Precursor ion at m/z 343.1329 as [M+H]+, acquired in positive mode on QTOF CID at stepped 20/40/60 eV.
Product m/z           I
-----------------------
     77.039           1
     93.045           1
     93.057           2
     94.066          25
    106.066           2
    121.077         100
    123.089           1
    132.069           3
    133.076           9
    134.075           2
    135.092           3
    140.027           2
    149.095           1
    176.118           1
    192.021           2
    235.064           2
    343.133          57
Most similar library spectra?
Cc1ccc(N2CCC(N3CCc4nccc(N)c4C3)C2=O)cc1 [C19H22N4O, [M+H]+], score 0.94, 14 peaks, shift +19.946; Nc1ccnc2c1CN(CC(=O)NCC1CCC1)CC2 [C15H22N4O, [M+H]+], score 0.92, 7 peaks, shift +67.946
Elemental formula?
C18H19ClN4O
Putative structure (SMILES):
Nc1ccnc2c1CN(C1CCN(c3ccc(Cl)cc3)C1=O)CC2
